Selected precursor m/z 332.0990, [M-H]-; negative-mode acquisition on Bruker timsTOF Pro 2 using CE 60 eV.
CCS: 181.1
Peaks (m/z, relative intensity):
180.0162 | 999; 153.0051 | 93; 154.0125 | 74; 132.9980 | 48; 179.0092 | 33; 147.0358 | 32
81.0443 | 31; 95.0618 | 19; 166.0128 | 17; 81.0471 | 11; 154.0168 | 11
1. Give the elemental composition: C15H16FN5OS
2. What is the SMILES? Cc1cc2sc(NC(=O)N(C)Cc3cnn(C)c3)nc2cc1F
